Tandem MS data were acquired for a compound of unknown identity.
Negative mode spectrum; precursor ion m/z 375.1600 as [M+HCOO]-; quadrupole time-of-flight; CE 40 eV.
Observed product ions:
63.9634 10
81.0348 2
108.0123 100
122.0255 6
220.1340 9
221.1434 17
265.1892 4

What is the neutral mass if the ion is [M+HCOO]-? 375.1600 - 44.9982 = 330.1618 Da.
Of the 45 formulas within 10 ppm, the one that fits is C15H26N2O4S (+1.4 ppm, RDBE 4).
The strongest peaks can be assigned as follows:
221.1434 C13H19NO2-, loss of C3H8NO4S
220.1340 C13H18NO2-, loss of C3H9NO4S
122.0255 C6H4NO2-, loss of C10H23NO4S
108.0123 C2H6NO2S-, loss of C14H21NO4
63.9634 O2S-, loss of C16H27N2O4
Annotation: CCC(CC)(CC)NC(=O)c1cc(S(=O)(=O)N(C)C)oc1C, C15H26N2O4S
